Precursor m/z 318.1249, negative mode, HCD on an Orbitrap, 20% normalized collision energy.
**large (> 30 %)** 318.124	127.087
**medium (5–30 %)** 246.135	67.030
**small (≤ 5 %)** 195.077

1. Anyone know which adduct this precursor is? [M-H]-
2. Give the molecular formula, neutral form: C16H18FN3O3
3. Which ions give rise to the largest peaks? 195.077 C9H11N2O3-, 127.087 C6H11N2O-, 67.030 C3H3N2-
4. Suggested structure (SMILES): NC(=O)C1CCN(C2CC(=O)N(c3cccc(F)c3)C2=O)CC1
